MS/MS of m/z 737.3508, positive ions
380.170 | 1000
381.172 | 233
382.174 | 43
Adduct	[2M+Na]+
Formula	C18H23N5O3
Fragments	380.170 C18H23N5NaO3+
Instrument	Bruker timsTOF Pro 2
Collision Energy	stepped 20/40/60 eV
Ccs	256.5
